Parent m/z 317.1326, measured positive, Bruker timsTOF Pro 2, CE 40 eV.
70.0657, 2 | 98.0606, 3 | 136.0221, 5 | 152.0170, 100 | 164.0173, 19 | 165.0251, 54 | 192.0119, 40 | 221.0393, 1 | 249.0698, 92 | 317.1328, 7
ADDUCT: [M+H]+
CANDIDATE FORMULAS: C9H22ClFN6OS (+1.5 ppm), C17H20N2O2S (+2.5 ppm), C8H19F2N6O3P (+9.1 ppm), C14H16N6O3 (-9.7 ppm); 53 CHNOPSFCl formulas within 10 ppm
FORMULA: C17H20N2O2S
FRAGMENTS: 249.0698 C12H13N2O2S+; 192.0119 C9H6NO2S+; 165.0251 C8H7NOS+; 164.0173 C8H6NOS+; 152.0170 C7H6NOS+; 136.0221 C7H6NS+; 98.0606 C5H8NO+
SMILES: CC(C1CC1)N(C(=O)Cn1ccc(=O)c2sccc21)C1CC1
